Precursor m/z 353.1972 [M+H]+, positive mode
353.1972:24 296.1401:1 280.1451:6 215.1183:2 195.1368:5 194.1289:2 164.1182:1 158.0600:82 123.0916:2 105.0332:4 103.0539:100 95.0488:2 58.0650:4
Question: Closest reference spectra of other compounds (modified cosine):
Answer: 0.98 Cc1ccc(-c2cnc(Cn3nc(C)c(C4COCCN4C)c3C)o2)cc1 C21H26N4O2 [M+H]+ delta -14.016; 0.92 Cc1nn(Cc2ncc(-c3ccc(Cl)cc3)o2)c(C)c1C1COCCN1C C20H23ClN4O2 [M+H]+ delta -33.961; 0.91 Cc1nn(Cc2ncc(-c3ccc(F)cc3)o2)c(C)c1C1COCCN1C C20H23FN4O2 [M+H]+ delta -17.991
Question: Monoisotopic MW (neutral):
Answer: 352.1899
Question: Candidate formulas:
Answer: C20H24N4O2 (0.0 ppm), C11H26FN8O2P (-0.3 ppm), C16H29FO7 (+0.5 ppm); 20 CHNOPSFCl formulas within 5 ppm
Question: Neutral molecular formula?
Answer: C20H24N4O2
Question: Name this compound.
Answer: 3-{3,5-dimethyl-1-[(5-phenyl-1,3-oxazol-2-yl)methyl]-1H-pyrazol-4-yl}-4-methylmorpholine
Question: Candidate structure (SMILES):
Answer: Cc1nn(Cc2ncc(-c3ccccc3)o2)c(C)c1C1COCCN1C
Question: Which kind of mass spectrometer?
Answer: Orbitrap ID-X
Question: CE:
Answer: NCE 20/30/60 merged
